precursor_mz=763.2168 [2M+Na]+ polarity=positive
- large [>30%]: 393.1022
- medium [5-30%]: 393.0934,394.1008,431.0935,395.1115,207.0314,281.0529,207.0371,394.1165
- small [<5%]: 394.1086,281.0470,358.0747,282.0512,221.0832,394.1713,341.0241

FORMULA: C17H17F3N2O4
SMILES: c1cc(NCc2cc(OC)c3c(c2)OCCO3)cnc1OCC(F)(F)F
NAME: N-[(8-methoxy-2,3-dihydro-1,4-benzodioxin-6-yl)methyl]-6-(2,2,2-trifluoroethoxy)pyridin-3-amine
INSTRUMENT: Bruker timsTOF Pro 2
COLLISION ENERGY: 40 eV
CCS: 250.6
